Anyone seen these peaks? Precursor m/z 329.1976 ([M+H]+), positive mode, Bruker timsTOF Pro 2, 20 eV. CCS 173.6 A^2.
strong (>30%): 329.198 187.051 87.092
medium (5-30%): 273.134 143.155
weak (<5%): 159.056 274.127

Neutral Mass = 328.1899
Precursor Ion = C18H25N4O2+
Neutral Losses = C4H8 (butene) to 273.134
Formula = C18H24N4O2
Rdbe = 9
Groups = amide, tertiary amine, benzene ring, piperazine
Smiles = CC(C)(C)N1CCN(C(=O)Cn2c(=O)cnc3ccccc32)CC1
